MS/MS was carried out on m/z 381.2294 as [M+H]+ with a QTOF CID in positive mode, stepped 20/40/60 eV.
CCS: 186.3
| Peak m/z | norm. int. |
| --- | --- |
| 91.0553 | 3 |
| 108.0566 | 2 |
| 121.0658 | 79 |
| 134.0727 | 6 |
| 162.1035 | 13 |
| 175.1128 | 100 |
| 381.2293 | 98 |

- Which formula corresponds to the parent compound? C22H28N4O2
- Compound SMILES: COc1ccc(C2(C(=O)NC3CCCN(c4ncccn4)C3)CCCC2)cc1
- Exam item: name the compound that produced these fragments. 1-(4-methoxyphenyl)-N-[1-(pyrimidin-2-yl)piperidin-3-yl]cyclopentane-1-carboxamide
